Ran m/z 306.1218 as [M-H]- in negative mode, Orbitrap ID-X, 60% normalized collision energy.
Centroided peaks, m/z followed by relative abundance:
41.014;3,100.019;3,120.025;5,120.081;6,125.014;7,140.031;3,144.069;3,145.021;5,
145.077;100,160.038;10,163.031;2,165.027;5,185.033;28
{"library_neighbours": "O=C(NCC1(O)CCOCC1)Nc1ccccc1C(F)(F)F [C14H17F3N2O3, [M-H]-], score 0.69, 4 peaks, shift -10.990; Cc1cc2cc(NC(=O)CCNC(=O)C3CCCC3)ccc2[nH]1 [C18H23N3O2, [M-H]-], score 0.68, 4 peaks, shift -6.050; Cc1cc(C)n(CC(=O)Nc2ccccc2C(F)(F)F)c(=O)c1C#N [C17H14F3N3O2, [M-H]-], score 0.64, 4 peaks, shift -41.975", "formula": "C16H16F3N3", "smiles": "Cc1cc(C)cc(NC(N)=Nc2ccccc2C(F)(F)F)c1", "name": "1A-116"}
